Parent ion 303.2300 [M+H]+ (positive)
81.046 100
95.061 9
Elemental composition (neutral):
C16H26N6
Chemical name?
[(1H-imidazol-2-yl)methyl](methyl){[(2R,3S)-1-methyl-2-(1-methyl-1H-pyrazol-4-yl)piperidin-3-yl]methyl}amine
Deduced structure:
CN(Cc1ncc[nH]1)CC1CCCN(C)C1c1cnn(C)c1
Which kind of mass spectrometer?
Bruker timsTOF Pro 2
CE:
60 eV
Collision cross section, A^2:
170.9
